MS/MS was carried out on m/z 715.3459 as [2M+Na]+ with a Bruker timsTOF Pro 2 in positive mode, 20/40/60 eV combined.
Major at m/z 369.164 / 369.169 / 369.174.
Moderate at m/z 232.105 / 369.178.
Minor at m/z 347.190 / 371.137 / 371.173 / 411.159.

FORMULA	C21H22N4O
FRAGMENTS	369.169 C21H22N4NaO+
